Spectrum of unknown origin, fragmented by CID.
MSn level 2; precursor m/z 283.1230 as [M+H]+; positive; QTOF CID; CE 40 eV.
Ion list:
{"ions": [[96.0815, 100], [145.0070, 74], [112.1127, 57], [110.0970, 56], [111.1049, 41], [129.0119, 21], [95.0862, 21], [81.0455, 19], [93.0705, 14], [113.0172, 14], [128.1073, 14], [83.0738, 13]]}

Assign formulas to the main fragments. 145.0070 C4H5N2O2S+, 112.1127 C7H14N+, 96.0815 C6H10N+. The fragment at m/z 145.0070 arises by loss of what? C8H14N2. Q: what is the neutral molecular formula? C12H18N4O2S. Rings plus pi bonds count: 6. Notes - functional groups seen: nitrile, sulfonamide, imidazole. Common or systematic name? N-(1-cyano-3-methylcyclohexyl)-2-methyl-1H-imidazole-5-sulfonamide. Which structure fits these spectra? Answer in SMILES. Cc1ncc(S(=O)(=O)NC2(C#N)CCCC(C)C2)[nH]1.
